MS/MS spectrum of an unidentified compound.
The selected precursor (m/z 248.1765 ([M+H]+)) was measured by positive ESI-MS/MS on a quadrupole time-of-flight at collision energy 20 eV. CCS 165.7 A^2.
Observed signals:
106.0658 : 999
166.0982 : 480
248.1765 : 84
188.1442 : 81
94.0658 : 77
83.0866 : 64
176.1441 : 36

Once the [M+H]+ adduct is accounted for, M = 248.1765 - 1.0073 = 247.1692 Da.
Filtering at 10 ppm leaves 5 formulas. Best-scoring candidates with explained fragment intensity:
C11H22FN3O2 -1.5 ppm, 0%
C14H21N3O +3.1 ppm, 96%
C7H18FN9 +9.3 ppm, 7%
m/z 166.0982 fits C8H12N3O+ from C14H21N3O but has no sub-formula in C7H18FN9.
In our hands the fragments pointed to C14H21N3O: +3.1 ppm, RDBE 6.
Fragments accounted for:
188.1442 C13H18N+, loss of CH4N2O
176.1441 C12H18N+, loss of C2H4N2O
166.0982 C8H12N3O+, loss of C6H10
106.0658 C7H8N+, loss of C7H14N2O
94.0658 C6H8N+, loss of C8H14N2O
83.0866 C6H11+, loss of C8H11N3O
Formula C14H21N3O - structure NC(=O)NCc1ccc(NC2CCCCC2)cc1.
